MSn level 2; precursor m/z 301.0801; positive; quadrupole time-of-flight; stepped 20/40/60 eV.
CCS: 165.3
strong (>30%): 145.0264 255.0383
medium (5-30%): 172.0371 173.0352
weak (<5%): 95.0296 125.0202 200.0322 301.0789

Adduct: [M+H]+
Precursor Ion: C13H12F3N2O3+
Formula: C13H11F3N2O3
Smiles: CCOC(=O)c1nn(-c2cccc(C(F)(F)F)c2)cc1O
